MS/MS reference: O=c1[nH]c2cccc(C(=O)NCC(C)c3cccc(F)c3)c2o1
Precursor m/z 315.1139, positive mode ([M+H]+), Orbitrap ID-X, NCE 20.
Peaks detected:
# M/Z, intensity
109.045, 0.148
137.076, 0.158
154.103, 0.647
162.019, 1.000
179.045, 0.344
315.114, 0.269
